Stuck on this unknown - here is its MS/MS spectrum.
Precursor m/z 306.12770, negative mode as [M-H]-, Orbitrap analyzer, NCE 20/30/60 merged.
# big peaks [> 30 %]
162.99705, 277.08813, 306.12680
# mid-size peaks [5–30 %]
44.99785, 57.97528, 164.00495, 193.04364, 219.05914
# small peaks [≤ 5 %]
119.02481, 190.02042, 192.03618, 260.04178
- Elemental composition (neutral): C15H21N3O2S
- Which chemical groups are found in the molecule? tertiary amine, thioether, benzene ring, morpholine, imidazole
- Give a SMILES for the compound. S(CCN1CCOCC1)c1nc2ccc(OCC)cc2[nH]1
- Compound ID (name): Fabomotizole
